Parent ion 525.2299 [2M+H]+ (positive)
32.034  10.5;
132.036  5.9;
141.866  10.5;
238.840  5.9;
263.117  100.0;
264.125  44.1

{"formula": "C17H14N2O", "instrument": "Bruker timsTOF Pro 2", "collision_energy": "40 eV", "ccs": "218.0"}
